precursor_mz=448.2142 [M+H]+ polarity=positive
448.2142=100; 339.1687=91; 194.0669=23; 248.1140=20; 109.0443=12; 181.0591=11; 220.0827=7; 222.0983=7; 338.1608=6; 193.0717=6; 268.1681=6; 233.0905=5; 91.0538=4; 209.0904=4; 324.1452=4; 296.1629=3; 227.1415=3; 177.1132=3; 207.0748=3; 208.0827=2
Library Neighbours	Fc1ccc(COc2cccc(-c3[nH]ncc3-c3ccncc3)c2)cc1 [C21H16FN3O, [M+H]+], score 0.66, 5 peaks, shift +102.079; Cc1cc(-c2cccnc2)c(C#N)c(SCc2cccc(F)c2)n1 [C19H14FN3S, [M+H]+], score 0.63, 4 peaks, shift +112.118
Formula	C25H26FN5O2
Diagnostic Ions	109.0443 = fluorobenzyl; 91.0538 = benzyl/tropylium
Rdbe	15
Smiles	Cn1c(=O)[nH]c(=O)c2c1nc(N1CCC(Cc3ccccc3)CC1)n2Cc1ccccc1F
Instrument	Orbitrap ID-X
Collision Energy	NCE 20/45/60 merged
